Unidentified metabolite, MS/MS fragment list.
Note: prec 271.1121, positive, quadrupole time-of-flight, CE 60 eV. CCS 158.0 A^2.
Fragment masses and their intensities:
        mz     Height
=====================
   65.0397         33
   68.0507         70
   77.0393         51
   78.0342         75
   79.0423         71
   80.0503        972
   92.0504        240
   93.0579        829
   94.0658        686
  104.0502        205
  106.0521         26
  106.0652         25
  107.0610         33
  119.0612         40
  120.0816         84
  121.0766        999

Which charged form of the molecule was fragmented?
[M+H]+
Which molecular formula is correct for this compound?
C12H18N2O3S
SMILES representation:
O=S(C)(=O)C(C)(C)C(=O)N(C)Cc1cccnc1
